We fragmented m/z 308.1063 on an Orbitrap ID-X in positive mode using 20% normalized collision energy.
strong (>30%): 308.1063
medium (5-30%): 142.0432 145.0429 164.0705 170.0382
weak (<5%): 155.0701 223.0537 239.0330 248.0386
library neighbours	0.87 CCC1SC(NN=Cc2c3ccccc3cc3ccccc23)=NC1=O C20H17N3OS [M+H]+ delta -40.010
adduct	[M+H]+
formula	C14H17N3O3S
smiles	COc1ccc(C=NNC2=NC(=O)C(C)(C)S2)cc1OC
